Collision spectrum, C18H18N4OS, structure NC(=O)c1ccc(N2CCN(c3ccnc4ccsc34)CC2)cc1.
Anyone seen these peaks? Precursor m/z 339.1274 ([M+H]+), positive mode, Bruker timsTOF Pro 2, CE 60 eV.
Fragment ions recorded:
163.033 999 C8H7N2S+
149.030 856
150.035 838
177.049 744 C9H9N2S+
135.014 576 C7H5NS+
136.021 506 C7H6NS+
134.006 391 C7H4NS+
117.058 177 C8H7N+
161.018 152 C8H5N2S+
118.065 134 C8H8N+
77.040 121 C6H5+
91.055 120
Collision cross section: 168.9
